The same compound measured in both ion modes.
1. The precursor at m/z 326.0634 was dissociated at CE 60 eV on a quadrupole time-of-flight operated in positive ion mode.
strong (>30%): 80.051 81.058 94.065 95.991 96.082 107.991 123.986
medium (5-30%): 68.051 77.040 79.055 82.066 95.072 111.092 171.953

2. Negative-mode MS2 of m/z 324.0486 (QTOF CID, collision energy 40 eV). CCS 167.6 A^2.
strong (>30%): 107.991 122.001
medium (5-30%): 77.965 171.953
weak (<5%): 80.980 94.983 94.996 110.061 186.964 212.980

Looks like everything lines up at 325.0561 from 326.0634 as [M+H]+, 325.0559 from 324.0486 as [M-H]- neutral.
Q: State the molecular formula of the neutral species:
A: C13H15N3O3S2
Q: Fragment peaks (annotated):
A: from the [M+H]+ precursor, 107.991 C5H2NS+, 96.082 C6H10N+, 94.065 C6H8N+, 81.058 C5H7N+, 80.051 C5H6N+
Q: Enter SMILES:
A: Cc1noc(C)c1CC(C)NS(=O)(=O)c1ccc(C#N)s1
